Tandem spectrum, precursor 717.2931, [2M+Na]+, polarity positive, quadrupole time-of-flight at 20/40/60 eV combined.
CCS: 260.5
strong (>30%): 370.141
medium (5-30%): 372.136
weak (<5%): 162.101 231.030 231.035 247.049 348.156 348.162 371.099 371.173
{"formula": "C17H22ClN5O", "smiles": "CCCn1c(C)nnc1CN1CCNC(=O)C1c1ccccc1Cl"}
